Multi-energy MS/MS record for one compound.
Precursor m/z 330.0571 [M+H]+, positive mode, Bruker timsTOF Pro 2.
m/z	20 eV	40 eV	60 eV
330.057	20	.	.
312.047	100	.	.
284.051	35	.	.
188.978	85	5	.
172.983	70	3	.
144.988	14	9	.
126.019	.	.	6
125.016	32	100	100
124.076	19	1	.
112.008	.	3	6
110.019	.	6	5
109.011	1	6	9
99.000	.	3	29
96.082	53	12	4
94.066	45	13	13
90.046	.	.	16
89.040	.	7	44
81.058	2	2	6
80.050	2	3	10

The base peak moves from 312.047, C14H15ClNO3S+, at the lowest energy to 125.016, C7H6Cl+, at the highest.
Question: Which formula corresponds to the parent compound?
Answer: C14H16ClNO4S
Question: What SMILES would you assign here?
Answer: Cc1cc(Cl)ccc1S(=O)(=O)N1CC2CC1(C(=O)O)C2C
